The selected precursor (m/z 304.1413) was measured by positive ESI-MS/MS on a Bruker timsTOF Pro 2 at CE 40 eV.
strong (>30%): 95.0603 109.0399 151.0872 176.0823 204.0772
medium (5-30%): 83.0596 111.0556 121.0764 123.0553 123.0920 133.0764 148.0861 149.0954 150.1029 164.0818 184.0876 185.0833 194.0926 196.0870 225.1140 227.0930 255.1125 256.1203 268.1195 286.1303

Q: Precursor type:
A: [M+H]+
Q: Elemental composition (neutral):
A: C14H17N5O3
Q: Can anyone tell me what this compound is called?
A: 2-methoxy-N-[(2S,3S)-2-(1-methyl-1H-pyrazol-5-yl)oxolan-3-yl]pyrimidine-4-carboxamide
Q: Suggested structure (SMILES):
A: COc1nccc(C(=O)NC2CCOC2c2ccnn2C)n1
